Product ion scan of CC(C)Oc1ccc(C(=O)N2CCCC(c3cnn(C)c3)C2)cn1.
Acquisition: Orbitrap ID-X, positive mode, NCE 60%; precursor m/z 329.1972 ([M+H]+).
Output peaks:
above 30% of base peak	122.0234 [C6H4NO2+]
5-30%	166.1339 [C9H16N3+] 95.0600 [C5H7N2+] 149.1073 [C9H13N2+] 84.0804 [C5H10N+] 70.0648 [C4H8N+]
below 5%	94.0284 [C5H4NO+] 137.1070 [C8H13N2+] 121.0759 [C7H9N2+]
